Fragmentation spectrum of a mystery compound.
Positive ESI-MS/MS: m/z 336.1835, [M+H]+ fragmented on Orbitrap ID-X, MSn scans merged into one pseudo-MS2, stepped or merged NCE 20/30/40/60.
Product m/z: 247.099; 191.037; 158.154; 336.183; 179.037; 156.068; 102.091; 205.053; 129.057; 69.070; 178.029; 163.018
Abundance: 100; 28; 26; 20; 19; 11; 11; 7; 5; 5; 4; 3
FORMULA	C18H26ClN3O
SMILES	OCCN(CC)CCCC(C)Nc1ccnc2cc(Cl)ccc12
NAME	Hydroxychloroquine
